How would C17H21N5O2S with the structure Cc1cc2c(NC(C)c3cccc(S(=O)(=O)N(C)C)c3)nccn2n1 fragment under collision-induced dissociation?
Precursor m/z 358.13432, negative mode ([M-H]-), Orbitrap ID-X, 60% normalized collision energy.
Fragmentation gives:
m/z 106.04058; 100.0 / 108.01200; 66.1 "C2H6NO2S-" / 64.96977; 42.1 "HO2S-" / 63.96196; 36.7 "O2S-" / 147.06705; 22.7 "C7H7N4-" / 235.09828; 12.9 "C14H11N4-" / 299.05972; 7.7 "C14H11N4O2S-" / 132.05611; 7.3 "C7H6N3-"
